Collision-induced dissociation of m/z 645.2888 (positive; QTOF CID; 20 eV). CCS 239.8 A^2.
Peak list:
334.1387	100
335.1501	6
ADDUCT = [2M+Na]+
FORMULA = C15H17N7O
RDBE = 11
